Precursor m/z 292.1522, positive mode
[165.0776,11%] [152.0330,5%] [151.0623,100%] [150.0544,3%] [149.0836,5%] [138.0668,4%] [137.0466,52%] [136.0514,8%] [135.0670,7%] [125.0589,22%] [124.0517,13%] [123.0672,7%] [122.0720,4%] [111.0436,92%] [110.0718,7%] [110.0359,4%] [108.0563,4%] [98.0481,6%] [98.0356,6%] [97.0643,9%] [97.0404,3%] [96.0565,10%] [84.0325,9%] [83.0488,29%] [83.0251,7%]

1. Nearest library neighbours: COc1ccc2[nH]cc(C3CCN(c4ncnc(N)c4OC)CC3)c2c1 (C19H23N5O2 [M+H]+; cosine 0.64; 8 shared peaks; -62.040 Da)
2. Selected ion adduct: [M+H]+
3. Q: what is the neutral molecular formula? C12H17N7O2
4. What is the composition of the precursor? C12H18N7O2+
5. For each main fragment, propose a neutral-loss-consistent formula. 165.0776 C7H9N4O+; 151.0623 C6H7N4O+; 137.0466 C5H5N4O+; 124.0517 C5H6N3O+; 96.0565 C4H6N3+
6. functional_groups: methoxy; morpholine; pyrimidine
7. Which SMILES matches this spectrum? COc1c(N)ncnc1N1CCOC(c2nc(C)n[nH]2)C1
8. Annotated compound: 5-methoxy-6-[2-(3-methyl-1H-1,2,4-triazol-5-yl)morpholin-4-yl]pyrimidin-4-amine
9. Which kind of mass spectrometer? Bruker timsTOF Pro 2
10. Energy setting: 60 eV
11. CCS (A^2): 164.4
